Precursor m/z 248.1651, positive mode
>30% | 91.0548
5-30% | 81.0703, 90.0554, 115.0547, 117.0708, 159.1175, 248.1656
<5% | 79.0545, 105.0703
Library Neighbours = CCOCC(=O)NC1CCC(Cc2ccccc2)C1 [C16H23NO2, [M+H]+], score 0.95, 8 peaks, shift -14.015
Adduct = [M+H]+
Formula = C15H21NO2
Fragments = 159.1175 C12H15+, 117.0708 C9H9+, 91.0548 C7H7+, 90.0554 C3H8NO2+, 81.0703 C6H9+
Diagnostic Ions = 91.0548 = benzyl/tropylium
Name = 2-methoxy-N-(4-phenylcyclohexyl)acetamide
Smiles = COCC(=O)NC1CCC(c2ccccc2)CC1
Instrument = Bruker timsTOF Pro 2
Collision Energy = 20/40/60 eV combined
Ccs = 165.5
